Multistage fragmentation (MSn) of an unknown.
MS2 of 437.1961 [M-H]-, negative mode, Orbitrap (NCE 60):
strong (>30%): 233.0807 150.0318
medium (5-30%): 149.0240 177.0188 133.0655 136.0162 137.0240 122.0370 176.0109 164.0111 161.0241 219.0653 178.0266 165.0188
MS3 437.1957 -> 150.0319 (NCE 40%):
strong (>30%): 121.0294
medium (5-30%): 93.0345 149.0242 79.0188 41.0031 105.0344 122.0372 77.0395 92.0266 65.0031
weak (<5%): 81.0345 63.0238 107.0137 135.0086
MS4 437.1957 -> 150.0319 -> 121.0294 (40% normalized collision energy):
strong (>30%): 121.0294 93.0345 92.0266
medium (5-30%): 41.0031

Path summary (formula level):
C26H29O6- -(C18H23O3)-> C8H6O3- -(CHO)-> C7H5O2-
- Composition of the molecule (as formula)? C26H30O6
- Natural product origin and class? Shikimates and Phenylpropanoids; Isoflavonoids; Isoflavanones
- Compound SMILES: c1(OC)cc(O)c(C(C)(C)C=C)cc1C1COc2cc(O)c(CC=C(C)C)c(O)c2C1=O
- Give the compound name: Tomentosanol A
- Taxa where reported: Sophora tonkinensis, Sophora tomentosa
